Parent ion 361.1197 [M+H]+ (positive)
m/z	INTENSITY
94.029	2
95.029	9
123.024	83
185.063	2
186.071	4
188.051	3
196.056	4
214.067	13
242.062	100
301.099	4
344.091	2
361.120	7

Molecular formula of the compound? C18H17FN2O5
Interpreted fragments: 242.062 C14H9FNO2+; 214.067 C13H9FNO+; 123.024 C7H4FO+
Molecular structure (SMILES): c1(C(=O)Nc2cccc(C(=O)NCC(O)C(=O)OC)c2)ccc(F)cc1
Instrument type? Bruker timsTOF Pro 2
Collision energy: stepped 20/40/60 eV
Collision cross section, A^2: 189.7
